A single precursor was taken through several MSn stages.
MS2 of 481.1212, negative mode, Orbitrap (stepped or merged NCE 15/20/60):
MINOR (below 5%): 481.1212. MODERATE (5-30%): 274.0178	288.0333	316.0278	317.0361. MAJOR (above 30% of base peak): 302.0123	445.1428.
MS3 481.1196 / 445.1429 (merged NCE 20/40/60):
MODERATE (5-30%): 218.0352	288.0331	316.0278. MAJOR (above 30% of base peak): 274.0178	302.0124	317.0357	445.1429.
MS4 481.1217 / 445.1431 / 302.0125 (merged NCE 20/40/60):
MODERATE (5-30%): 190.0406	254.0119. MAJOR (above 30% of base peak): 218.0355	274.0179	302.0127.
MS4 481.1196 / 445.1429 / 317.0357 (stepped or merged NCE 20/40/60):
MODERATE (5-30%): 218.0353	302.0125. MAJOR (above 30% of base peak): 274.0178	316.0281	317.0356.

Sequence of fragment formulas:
C22H24Cl2FN4O3-, minus ClH gives C22H23ClFN4O3-
Which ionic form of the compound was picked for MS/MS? [M+Cl]-. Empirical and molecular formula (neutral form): C22H24ClFN4O3. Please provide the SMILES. COc1cc2ncnc(Nc3ccc(F)c(Cl)c3)c2cc1OCCCN1CCOCC1. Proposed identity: Gefitinib.
